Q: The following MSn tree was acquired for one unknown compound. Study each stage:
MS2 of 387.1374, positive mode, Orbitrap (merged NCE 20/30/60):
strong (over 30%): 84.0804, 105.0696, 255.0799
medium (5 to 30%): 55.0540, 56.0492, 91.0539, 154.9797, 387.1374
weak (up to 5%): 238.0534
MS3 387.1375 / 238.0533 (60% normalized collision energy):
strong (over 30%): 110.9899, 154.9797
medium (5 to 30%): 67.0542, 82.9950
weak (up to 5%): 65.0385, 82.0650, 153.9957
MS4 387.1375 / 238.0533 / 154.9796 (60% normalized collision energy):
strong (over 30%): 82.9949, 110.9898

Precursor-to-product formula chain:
C20H23N2O4S+, minus C9H11NO gives C11H12NO3S+, minus C5H9N gives C6H3O3S+
What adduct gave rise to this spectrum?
[M+H]+
Elemental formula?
C20H22N2O4S
Structure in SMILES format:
c1(C(=O)O)ccc(C(=O)NC2CCN(C(=O)CCc3ccccc3)CC2)s1
